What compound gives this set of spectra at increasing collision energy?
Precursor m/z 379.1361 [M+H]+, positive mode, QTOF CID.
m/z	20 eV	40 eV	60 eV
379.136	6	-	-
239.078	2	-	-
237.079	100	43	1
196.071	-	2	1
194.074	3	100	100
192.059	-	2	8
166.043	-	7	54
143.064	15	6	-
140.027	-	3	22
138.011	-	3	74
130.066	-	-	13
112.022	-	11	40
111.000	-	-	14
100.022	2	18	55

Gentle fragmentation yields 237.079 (C12H14ClN2O+) as the main ion, while stronger fragmentation makes 194.074 (C11H13ClN+) the main ion.
- what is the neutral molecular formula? C18H23ClN4OS
- Structural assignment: Cc1csc(CN(C)C(=O)NC2CCCN(c3ccccc3Cl)C2)n1
